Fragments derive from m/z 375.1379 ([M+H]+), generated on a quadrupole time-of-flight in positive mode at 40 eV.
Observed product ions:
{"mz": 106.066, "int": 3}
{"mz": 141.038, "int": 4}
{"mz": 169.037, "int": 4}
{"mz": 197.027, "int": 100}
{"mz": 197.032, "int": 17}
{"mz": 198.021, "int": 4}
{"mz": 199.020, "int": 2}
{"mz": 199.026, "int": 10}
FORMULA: C19H22N2O4S
NAME: 2-[(3-methanesulfonyl-4-methylphenyl)formamido]-N,N-dimethyl-2-phenylacetamide
SMILES: Cc1ccc(C(=O)NC(C(=O)N(C)C)c2ccccc2)cc1S(C)(=O)=O
